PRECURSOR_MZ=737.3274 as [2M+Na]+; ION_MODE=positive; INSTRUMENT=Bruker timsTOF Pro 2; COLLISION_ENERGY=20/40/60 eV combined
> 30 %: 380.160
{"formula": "C19H23N3O4"}
